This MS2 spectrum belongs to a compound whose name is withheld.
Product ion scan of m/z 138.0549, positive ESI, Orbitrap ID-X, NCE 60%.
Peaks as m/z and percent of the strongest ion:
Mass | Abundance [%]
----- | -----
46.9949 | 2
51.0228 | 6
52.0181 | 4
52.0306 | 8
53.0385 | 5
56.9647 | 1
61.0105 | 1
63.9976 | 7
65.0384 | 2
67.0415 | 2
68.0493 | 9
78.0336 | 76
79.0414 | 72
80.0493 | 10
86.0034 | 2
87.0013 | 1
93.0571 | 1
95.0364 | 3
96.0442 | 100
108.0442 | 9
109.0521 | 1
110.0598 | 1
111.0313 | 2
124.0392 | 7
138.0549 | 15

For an [M+H]+ ion, the uncharged species has mass 138.0549 - 1.0073 = 137.0476 Da.
If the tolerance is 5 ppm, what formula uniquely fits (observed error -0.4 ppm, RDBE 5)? C7H7NO2
Fragment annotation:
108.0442 C6H6NO+, loss of formaldehyde (CH2O)
96.0442 C5H6NO+, loss of C2H2O
80.0493 C5H6N+, loss of C2H2O2
79.0414 C5H5N+, loss of C2H3O2
78.0336 C5H4N+, loss of C2H4O2
Bond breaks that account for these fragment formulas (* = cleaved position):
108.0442 *C(=O)c1cccnc1
80.0493 *c1cccnc1
79.0414 *c1cccnc1
78.0336 *c1cccnc1
Predicted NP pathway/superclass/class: Alkaloids > Nicotinic acid alkaloids
Result: Methyl nicotinate | C7H7NO2 | c1cncc(C(=O)OC)c1
